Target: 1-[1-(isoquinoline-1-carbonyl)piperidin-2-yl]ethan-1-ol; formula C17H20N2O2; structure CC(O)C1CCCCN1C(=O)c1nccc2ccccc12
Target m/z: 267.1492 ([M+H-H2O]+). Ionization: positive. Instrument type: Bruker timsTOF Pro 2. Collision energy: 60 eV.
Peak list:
-----
128.0502[100] <C9H6N+>
75.0119[11] <C5HN+>
101.0398[10]
75.0241[8]
-----
